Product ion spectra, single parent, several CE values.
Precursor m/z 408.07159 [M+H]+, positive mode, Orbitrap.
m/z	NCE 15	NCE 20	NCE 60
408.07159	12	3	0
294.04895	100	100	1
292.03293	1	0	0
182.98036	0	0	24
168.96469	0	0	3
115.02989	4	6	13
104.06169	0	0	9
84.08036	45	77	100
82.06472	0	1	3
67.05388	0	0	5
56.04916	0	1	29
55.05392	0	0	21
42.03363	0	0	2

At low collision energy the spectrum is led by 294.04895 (C14H17BrNO+); at high energy, 84.08036 (C5H10N+) takes over.
{"fragments": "294.04895 C14H17BrNO+; 182.98036 C8H8Br+; 115.02989 C4H4FN2O+; 84.08036 C5H10N+; 56.04916 C3H6N+; 55.05392 C4H7+", "formula": "C18H19BrFN3O2", "smiles": "O=C(CCc1ccccc1Br)N1CCC(Oc2ncc(F)cn2)CC1"}
